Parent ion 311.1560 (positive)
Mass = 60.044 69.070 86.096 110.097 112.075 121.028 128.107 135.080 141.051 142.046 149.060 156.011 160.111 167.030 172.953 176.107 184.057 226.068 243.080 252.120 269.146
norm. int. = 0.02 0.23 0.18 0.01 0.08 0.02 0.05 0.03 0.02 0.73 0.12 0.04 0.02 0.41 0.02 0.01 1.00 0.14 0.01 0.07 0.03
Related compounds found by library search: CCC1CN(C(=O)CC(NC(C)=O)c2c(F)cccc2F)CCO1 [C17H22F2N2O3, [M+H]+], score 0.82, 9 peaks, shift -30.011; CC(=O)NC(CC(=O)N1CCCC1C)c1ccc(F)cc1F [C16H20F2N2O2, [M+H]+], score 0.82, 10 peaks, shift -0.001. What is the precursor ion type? [M+H]+. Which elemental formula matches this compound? C16H20F2N2O2. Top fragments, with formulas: 184.057 C9H8F2NO+; 167.030 C9H5F2O+; 142.046 C7H6F2N+; 86.096 C5H12N+; 69.070 C5H9+. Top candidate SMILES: CC(=O)NC(CC(=O)NC1CCCC1)c1c(F)cccc1F. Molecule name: N-cyclopentyl-3-(2,6-difluorophenyl)-3-acetamidopropanamide. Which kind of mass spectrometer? Orbitrap ID-X. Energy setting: 30% (normalized).
